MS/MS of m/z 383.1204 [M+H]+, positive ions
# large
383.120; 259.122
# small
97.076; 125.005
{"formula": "C16H22N4O3S2", "smiles": "Cc1nc(S(=O)(=O)N2CCCN(C(=O)Cc3cccs3)CC2)cn1C", "instrument": "Orbitrap ID-X", "collision_energy": "20% (normalized)"}
